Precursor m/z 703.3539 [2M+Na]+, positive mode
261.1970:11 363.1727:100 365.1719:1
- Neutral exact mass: 340.1821
- Suggest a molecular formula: C17H28N2O3S
- Top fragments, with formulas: 261.1970 C16H25N2O+
- What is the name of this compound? 1-(2,2-dimethyl-3-phenylpropyl)-3-(1-methanesulfonylpropan-2-yl)-3-methylurea
- Structure, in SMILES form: CC(CS(C)(=O)=O)N(C)C(=O)NCC(C)(C)Cc1ccccc1
- Instrument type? Bruker timsTOF Pro 2
- CE: 20/40/60 eV combined
- Collision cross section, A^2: 257.7
